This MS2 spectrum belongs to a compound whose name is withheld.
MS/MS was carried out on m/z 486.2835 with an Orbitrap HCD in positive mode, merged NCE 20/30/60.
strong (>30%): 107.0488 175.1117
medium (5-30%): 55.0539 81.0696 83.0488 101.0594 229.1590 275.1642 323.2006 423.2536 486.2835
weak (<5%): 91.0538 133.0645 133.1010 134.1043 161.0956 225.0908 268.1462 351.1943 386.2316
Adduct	[M+NH4]+
Neutral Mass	468.2512
Precursor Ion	C28H40NO6+
Formula	C28H36O6
Rdbe	11
Smiles	CCC(C)(Oc1ccc(C2(c3ccc(OC(C)(CC)C(=O)O)cc3)CCCCC2)cc1)C(=O)O
Name	clinofibrate
